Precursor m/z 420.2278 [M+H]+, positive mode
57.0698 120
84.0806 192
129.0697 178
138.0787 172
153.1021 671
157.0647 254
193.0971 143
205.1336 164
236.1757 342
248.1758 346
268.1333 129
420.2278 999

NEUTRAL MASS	419.2209
CANDIDATE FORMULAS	C17H33N5O5S (+0.7 ppm), C25H29N3O3 (-0.9 ppm), C20H29F4N3O2 (+2.2 ppm), C12H34ClN9O3S (+2.7 ppm), C25H32ClF2N (+3.3 ppm); 41 CHNOPSFCl formulas within 5 ppm
FORMULA	C25H29N3O3
FRAGMENTS	248.1758 C14H22N3O+; 236.1757 C13H22N3O+; 205.1336 C12H17N2O+; 157.0647 C11H9O+; 153.1021 C8H13N2O+; 138.0787 C7H10N2O+; 129.0697 C10H9+; 84.0806 C5H10N+
SMILES	CC(C)(C)c1ccc(=O)n(C2CCN(C(=O)COc3ccc4ccccc4c3)CC2)n1
INSTRUMENT	Orbitrap ID-X, MSn scans merged into one pseudo-MS2
COLLISION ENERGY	stepped or merged NCE 20/30/40/60
